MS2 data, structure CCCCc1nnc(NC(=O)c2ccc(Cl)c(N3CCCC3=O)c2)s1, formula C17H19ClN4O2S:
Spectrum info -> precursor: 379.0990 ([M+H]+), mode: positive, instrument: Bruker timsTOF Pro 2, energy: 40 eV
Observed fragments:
158.061[0.48];186.055[0.25];194.001[0.03];222.032[1.00]
